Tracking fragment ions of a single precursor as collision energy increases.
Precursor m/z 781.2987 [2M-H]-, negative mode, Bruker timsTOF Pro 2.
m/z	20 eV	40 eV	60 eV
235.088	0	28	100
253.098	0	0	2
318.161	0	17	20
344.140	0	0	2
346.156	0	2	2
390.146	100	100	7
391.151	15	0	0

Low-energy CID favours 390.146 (C22H20N3O4-), whereas high-energy CID favours 235.088 (C15H11N2O-).
- Identify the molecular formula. C22H21N3O4
- Structure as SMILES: Cc1ccc(-c2nnc(-c3ccc(C(=O)N4CCCCC4C(=O)O)cc3)o2)cc1
